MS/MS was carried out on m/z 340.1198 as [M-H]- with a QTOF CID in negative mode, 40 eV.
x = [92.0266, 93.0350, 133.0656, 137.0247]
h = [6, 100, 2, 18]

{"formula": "C19H19NO5", "smiles": "O=C(O)c1ccc(OCCNC(=O)C2COc3ccccc3C2)cc1"}
